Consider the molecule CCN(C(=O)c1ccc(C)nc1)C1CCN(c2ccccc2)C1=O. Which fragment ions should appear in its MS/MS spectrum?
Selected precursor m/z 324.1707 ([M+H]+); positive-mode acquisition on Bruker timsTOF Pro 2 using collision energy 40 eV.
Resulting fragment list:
                 #           Peak m/z  RelativeIntensity
--------------------------------------------------------
                 1            65.0388                  2
                 2            92.0499                 63
                 3            94.0656                  3
                 4           106.0656                  5
                 5           120.0450                100
                 6           122.0606                  9
CCS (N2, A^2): 182.0
